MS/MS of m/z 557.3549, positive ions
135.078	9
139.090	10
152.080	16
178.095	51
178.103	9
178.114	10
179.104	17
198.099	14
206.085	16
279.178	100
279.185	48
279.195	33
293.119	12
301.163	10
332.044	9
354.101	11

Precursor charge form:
[2M+H]+
What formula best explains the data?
C14H22N4O2
Which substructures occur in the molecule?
lactam
Tentative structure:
O=C1CCC(Nc2cncc(OCC(C)C)n2)CN1C
Which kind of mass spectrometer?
Bruker timsTOF Pro 2
Energy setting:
20/40/60 eV combined
CCS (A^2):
235.4
